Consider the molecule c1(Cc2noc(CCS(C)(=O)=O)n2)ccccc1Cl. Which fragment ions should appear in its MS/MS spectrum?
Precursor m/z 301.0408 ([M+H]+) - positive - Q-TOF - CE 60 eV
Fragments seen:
INTENSE (>30%): 125.0157 [C7H6Cl+],132.0685 [C8H8N2+] | MODERATE (5-30%): 89.0392 [C7H5+],99.0001,131.0607 [C8H7N2+],104.0497 | FAINT (<5%): 105.0569
